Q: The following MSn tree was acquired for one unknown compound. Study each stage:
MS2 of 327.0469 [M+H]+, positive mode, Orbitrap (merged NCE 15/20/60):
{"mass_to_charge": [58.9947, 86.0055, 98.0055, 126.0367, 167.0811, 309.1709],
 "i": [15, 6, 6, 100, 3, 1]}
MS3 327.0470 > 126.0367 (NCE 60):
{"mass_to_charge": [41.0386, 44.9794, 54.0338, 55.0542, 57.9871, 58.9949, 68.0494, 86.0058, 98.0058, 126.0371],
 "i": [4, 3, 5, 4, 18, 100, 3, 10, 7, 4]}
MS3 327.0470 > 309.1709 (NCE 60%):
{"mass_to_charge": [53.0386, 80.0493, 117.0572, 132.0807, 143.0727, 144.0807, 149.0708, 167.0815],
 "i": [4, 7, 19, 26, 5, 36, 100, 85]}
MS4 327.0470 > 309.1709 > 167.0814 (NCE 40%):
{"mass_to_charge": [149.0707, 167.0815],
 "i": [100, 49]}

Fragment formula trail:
C13H15N2O4S2+ -(C7H7NO4S)-> C6H8NS+
Q: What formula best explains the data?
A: C13H14N2O4S2
Q: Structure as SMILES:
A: CC(C)(NS(=O)(=O)c1cccc(C(=O)O)c1)c1nccs1
